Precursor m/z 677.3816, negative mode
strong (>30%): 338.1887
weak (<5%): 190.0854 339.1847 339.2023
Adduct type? [2M-H]-. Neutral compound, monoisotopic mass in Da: 339.1947. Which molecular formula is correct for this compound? C20H25N3O2. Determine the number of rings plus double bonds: 10. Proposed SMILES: c1cnccc1C1CCCN1C(=O)NC(C)CCc1ccc(O)cc1. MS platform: Bruker timsTOF Pro 2. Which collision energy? 20 eV. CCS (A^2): 263.6.
